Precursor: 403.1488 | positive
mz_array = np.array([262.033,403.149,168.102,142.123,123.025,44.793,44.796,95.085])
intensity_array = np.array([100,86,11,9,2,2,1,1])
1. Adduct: [M+H]+
2. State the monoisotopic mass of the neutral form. 402.1413
3. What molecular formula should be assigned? C21H23FN2O3S
4. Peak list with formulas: 262.033 C13H9FNO2S+; 168.102 C9H14NO2+; 142.123 C8H16NO+
5. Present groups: amide, benzene ring, thiophene, aryl fluoride
6. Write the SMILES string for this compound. Cc1cc(NC(=O)c2cccc(F)c2)sc1C(=O)N1CC(C2CCOCC2)C1
7. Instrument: Orbitrap ID-X
8. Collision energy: NCE 20%
